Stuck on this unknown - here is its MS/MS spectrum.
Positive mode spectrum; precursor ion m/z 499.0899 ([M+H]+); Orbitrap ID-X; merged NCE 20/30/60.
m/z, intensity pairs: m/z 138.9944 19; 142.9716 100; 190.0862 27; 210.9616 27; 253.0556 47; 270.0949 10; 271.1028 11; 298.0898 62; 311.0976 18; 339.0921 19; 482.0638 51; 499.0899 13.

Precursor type [M+H]+; M(neutral) = 499.0899 - 1.0073 = 498.0826 Da.
Taking C25H23ClN2O3S2 from the 284 candidates at 5 ppm (-2.5 ppm error, RDBE 15).
The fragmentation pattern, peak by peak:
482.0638 C25H21ClNO3S2+, loss of ammonia (H3N)
298.0898 C17H16NO2S+, loss of C8H8ClNOS
270.0949 C16H16NOS+, loss of C9H8ClNO2S
210.9616 C9H4ClO2S+, loss of C16H20N2OS
142.9716 C6H4ClS+, loss of C19H20N2O3S
Likely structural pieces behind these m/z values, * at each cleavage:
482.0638 *C(=O)C(Sc1ccccc1Cl)=C(O)CC(*)(c1ccc(N2CCOCC2)cc1)c1ccsc1
270.0949 *CC(*)(c1ccc(N2CCOCC2)cc1)c1ccsc1
210.9616 *C(=O)C(Sc1ccccc1Cl)=C(*)O
142.9716 *Sc1ccccc1Cl
Matched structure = GNE-140, C25H23ClN2O3S2, O=C1NC(c2ccc(N3CCOCC3)cc2)(c2ccsc2)CC(O)=C1Sc1ccccc1Cl
Which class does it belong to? Organoheterocyclic compounds > Oxazinanes > Morpholines
